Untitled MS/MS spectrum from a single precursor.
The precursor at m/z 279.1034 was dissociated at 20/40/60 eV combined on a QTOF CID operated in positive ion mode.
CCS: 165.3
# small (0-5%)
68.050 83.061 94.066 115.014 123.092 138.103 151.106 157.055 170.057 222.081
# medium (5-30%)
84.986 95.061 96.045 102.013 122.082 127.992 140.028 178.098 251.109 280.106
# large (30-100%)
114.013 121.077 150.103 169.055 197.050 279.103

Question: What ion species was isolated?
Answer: [M+H]+
Question: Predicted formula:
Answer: C11H14N6OS
Question: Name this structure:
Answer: 2-[3-(4-methyl-1H-pyrazol-1-yl)azetidin-1-yl]-N-(1,3,4-thiadiazol-2-yl)acetamide
Question: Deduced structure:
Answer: n1ncsc1NC(=O)CN1CC(n2cc(C)cn2)C1
